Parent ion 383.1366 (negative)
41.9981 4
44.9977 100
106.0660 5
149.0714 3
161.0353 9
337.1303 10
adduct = [M+HCOO]-
candidate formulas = C18H18N4O3 (+1.5 ppm), C15H19FN4O4 (-1.9 ppm), C18H26O2S2 (+2.9 ppm), C12H19N8O2P (+4.6 ppm); 26 CHNOPSFCl formulas within 5 ppm
formula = C18H18N4O3
fragments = 337.1303 C18H17N4O3-, 161.0353 C8H5N2O2-, 149.0714 C8H9N2O-, 106.0660 C7H8N-, 41.9981 CNO-
diagnostic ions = 41.9981 = cyanate
smiles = Cc1cccc(NC(=O)NCCn2nc(-c3ccco3)ccc2=O)c1
instrument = Orbitrap ID-X
collision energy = NCE 15/20/60 merged
